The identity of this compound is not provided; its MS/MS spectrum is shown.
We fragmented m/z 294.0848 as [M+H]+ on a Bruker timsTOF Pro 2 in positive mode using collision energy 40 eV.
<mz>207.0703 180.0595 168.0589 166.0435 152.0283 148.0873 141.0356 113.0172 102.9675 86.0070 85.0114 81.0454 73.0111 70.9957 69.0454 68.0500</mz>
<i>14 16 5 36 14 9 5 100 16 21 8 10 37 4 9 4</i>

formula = C12H15N5S2
smiles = C=CCn1c(Sc2nc(CC)ns2)nnc1C1CC1
